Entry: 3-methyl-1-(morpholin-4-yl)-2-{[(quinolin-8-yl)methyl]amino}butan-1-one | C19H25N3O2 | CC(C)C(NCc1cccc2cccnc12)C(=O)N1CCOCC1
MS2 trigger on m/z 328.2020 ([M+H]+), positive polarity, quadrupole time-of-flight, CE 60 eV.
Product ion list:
<peak mz="115.055" i="11"/> <peak mz="116.051" i="5"/> <peak mz="141.058" i="11"/> [C10H7N+] <peak mz="142.066" i="100"/> [C10H8N+]
Ion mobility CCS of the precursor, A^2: 179.8
